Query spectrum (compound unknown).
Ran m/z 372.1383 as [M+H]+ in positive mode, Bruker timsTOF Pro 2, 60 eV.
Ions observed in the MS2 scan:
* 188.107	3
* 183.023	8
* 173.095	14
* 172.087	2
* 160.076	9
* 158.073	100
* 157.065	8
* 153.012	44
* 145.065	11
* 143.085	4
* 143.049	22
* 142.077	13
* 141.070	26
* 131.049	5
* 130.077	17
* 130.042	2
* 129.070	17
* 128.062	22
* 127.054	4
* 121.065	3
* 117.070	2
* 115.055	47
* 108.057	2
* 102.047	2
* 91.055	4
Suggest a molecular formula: C19H21N3O3S. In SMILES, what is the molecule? COc1ccc2c(c1)C1(CC1)CN(C(=O)Nc1nc3c(s1)COCC3)C2.
